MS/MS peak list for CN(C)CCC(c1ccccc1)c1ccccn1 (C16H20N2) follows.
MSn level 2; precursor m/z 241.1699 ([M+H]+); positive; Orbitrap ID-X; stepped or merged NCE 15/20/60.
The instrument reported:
91.0540 <66>(C7H7+)  118.0651 <45>(C8H8N+)  167.0731 <249>(C12H9N+)  168.0809 <378>(C12H10N+)  196.1124 <1000>(C14H14N+)  241.1707 <115>(C16H21N2+)
